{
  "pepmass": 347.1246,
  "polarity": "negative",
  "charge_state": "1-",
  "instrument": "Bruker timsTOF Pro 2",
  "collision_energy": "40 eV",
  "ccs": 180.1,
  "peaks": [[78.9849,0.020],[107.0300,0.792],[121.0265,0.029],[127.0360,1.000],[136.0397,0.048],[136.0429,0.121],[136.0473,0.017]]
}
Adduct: [M-H]-
Formula: C15H22F2N2O3S
Smiles: Cc1cc(C(=O)NCCCN(C(C)C)S(C)(=O)=O)c(F)cc1F
